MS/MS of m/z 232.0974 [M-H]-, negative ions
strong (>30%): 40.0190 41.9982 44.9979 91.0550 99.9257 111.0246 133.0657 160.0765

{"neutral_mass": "233.1052", "candidate_formulas": "C11H17F2NS (-1.3 ppm), C8H16ClN5O (+1.5 ppm), C13H15NO3 (-2.2 ppm); 6 CHNOPSFCl formulas within 5 ppm", "formula": "C13H15NO3", "smiles": "Cc1cccc(C(=O)NC2(C(=O)O)CCC2)c1", "instrument": "Orbitrap ID-X", "collision_energy": "NCE 60%"}
